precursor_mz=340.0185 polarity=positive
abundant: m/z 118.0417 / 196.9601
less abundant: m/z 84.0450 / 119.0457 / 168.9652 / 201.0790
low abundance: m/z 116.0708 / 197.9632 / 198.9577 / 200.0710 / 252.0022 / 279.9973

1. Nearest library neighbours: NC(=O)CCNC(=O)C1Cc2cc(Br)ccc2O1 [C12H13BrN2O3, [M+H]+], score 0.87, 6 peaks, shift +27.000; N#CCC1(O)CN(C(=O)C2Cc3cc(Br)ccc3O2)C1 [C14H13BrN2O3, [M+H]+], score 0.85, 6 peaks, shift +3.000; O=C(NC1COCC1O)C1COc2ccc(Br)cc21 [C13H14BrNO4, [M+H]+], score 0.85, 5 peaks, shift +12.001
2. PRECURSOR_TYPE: [M+H]+
3. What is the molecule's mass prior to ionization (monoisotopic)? 339.0106
4. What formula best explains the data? C14H14BrNO4
5. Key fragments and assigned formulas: 196.9601 C8H6BrO+; 118.0417 C8H6O+; 84.0450 C4H6NO+
6. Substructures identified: ester; amide; methoxy; benzene ring; aryl bromide
7. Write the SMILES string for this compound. COC(=O)C1(NC(=O)C2COc3ccc(Br)cc32)CC1
8. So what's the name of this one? methyl 1-(5-bromo-2,3-dihydro-1-benzofuran-3-amido)cyclopropane-1-carboxylate
9. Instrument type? Bruker timsTOF Pro 2
10. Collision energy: 40 eV
11. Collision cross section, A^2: 165.5
